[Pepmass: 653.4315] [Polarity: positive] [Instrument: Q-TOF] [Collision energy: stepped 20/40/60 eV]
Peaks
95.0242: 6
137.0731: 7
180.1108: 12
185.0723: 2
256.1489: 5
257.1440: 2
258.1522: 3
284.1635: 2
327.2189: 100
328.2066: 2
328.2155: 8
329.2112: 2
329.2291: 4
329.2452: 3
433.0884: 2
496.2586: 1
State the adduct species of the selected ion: [2M+H]+
What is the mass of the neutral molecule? 326.2107
Based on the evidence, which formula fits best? C19H26N4O
Assign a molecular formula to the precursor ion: C38H53N8O2+
Interpreted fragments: 327.2189 C19H27N4O+; 95.0242 C4H3N2O+
Structure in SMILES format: CCC1CN(c2ccccc2)CCN1C(=O)c1ccn(C(C)C)n1
